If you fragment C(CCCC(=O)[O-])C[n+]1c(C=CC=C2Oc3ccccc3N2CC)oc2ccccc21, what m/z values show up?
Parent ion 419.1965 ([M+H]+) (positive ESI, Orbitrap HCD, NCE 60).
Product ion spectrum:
medium (5-30%): 69.070 157.052 158.060 159.068 169.052 196.076 232.097 258.113 259.087 277.098 289.098
strong (30-100%): 170.060 172.076 197.084 275.082 276.090
